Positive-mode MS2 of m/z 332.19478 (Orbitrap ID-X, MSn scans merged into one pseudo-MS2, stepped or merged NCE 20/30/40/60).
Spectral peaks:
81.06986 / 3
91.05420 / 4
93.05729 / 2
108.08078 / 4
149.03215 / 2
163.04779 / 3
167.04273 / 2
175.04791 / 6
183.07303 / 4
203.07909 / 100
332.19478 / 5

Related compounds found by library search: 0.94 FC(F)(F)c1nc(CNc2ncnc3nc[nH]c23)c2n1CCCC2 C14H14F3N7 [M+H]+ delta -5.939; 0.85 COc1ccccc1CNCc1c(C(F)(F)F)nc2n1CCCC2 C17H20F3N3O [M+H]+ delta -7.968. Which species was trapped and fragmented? [M+H]+. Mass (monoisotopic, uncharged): 331.1871. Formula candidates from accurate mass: C16H24F3N3O (+1.1 ppm), C11H22FN9O2 (-1.6 ppm), C13H25F4N3O2 (-2.4 ppm), C13H26ClN7O (-3.7 ppm), C19H23F2N3 (+4.5 ppm); 12 CHNOPSFCl formulas within 5 ppm. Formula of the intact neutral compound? C16H24F3N3O. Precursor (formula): C16H25F3N3O+. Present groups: secondary amine; imidazole; trifluoromethyl. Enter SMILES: C1CCn2c(C(F)(F)F)nc(CNC3CCOC(C)(C)C3)c2C1.
